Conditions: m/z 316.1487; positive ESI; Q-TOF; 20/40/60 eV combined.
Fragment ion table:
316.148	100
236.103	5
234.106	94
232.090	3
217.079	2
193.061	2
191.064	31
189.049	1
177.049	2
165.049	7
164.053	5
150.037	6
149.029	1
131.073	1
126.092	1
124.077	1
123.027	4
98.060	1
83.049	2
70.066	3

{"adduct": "[M+H]+", "neutral_mass": "315.1405", "precursor_ion": "C17H22N3OS+", "fragments": "234.106 C12H16N3S+, 191.064 C10H11N2S+, 165.049 C8H9N2S+", "formula": "C17H21N3OS", "rdbe": "9", "groups": "amide, aniline nitrogen, benzene ring, piperazine, thiazole", "smiles": "Cc1cccc2nc(N3CCN(C(=O)C4CCC4)CC3)sc12"}
